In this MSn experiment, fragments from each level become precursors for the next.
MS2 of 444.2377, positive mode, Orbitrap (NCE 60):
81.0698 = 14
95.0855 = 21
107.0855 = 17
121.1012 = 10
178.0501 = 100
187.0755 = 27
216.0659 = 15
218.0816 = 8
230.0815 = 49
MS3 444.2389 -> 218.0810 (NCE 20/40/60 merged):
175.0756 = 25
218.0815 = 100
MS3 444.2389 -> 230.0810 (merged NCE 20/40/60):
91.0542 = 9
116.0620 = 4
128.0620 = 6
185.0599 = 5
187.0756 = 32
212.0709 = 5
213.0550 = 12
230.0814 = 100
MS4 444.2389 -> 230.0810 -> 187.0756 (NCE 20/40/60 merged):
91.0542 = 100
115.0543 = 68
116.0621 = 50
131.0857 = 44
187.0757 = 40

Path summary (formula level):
C25H34NO6+ -(C13H22O3)-> C12H12NO3+
C25H34NO6+ -(C12H22O3)-> C13H12NO3+ -(CHNO)-> C12H11O2+
1. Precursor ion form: [M+H]+
2. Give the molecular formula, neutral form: C25H33NO6
3. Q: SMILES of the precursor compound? CC(=O)OC1C(O)CC2(C)C(CCC(C)C23Cc2c(O)cc4c(c2O3)CNC4=O)C1(C)C
4. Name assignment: Chartarlactam K
